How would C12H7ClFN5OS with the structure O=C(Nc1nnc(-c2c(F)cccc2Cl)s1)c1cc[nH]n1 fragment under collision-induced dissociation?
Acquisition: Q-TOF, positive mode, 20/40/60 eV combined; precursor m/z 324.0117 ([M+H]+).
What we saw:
1) 95.0249/28 = C4H3N2O+
2) 154.9941/2
3) 156.0018/6
4) 171.0133/2
5) 187.9738/4
6) 212.9694/2 = C8H3ClFN2S+
7) 229.9958/46 = C8H6ClFN3S+
8) 230.9945/5
9) 255.9747/6 = C9H4ClFN3OS+
10) 324.0125/100 = C12H8ClFN5OS+
